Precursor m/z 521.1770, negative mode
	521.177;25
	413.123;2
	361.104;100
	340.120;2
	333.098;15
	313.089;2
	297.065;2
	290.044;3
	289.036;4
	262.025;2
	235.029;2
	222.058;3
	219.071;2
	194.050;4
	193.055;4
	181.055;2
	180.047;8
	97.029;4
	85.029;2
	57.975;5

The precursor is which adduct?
[M-H]-
Chemical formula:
C23H28F2N6O4S
Peak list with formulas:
194.050 C7H8N5S-; 97.029 C5H5O2-
Chemical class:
Triazolopyrimidines
Deduced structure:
CCCSc1nc(NC2CC2c2ccc(F)c(F)c2)c2nnn(C3CC(OCCO)C(O)C3O)c2n1
Identity:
Ticagrelor
Which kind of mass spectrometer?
Orbitrap ID-X
Collision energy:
30% (normalized)
